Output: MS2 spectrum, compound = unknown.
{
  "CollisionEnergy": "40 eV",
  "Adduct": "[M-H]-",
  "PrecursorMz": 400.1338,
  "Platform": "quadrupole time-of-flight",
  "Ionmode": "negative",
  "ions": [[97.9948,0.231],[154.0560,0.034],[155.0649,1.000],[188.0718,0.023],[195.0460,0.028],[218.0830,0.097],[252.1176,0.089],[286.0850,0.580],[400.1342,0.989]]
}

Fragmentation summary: 218.0830 C12H12NO3-, 155.0649 C7H11N2S-, 97.9948 C3H2N2S-. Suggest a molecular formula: C20H23N3O4S. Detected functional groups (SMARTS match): amide, benzene ring, pyrrolidine, thiazole. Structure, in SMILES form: CC(C)(C)c1csc(NC(=O)C2CCCN2C(=O)c2ccc3c(c2)OCO3)n1.
